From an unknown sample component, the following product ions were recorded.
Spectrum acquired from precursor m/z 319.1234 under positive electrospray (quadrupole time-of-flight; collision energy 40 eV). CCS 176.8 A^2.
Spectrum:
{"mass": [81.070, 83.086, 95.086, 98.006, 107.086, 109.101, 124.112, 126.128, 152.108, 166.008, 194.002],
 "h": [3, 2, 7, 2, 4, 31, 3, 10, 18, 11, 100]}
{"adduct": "[M+H]+", "formula": "C15H18N4O2S", "smiles": "O=C(Nc1nnc(-c2ccco2)s1)N1CC2CCCCC2C1"}
